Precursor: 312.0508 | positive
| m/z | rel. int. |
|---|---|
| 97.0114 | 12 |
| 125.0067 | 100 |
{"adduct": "[M+H]+", "formula": "C14H11F2NO3S", "rdbe": "9", "groups": "carboxylic acid; amide; benzene ring; thiophene; aryl fluoride", "name": "2-(2,5-difluorophenyl)-2-[(4-methylthiophen-3-yl)formamido]acetic acid", "smiles": "Cc1cscc1C(=O)NC(C(=O)O)c1cc(F)ccc1F", "instrument": "Bruker timsTOF Pro 2", "collision_energy": "20/40/60 eV combined", "ccs": "164.9"}
